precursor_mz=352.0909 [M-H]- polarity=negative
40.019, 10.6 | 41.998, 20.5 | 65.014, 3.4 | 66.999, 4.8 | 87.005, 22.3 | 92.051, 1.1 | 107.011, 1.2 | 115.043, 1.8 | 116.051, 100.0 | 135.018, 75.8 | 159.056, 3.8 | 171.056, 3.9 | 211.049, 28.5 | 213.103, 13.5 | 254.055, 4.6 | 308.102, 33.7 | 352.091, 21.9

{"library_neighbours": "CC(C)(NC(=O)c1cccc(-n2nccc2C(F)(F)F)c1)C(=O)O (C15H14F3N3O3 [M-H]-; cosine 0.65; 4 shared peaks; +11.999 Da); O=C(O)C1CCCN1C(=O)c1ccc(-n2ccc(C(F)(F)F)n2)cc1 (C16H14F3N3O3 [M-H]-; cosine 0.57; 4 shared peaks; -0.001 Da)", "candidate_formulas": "C15H25Cl2NO2S (-0.4 ppm), C16H14F3N3O3 (-1.6 ppm), C8H16ClF4N7O2 (-2.4 ppm), C22H12FN3O (+4.9 ppm); 53 CHNOPSFCl formulas within 5 ppm", "formula": "C16H14F3N3O3", "smiles": "O=C(O)C1CCN(C(=O)c2cccc(-n3ccc(C(F)(F)F)n3)c2)C1", "instrument": "Orbitrap ID-X, MSn scans merged into one pseudo-MS2", "collision_energy": "stepped or merged NCE 20/30/40/60"}
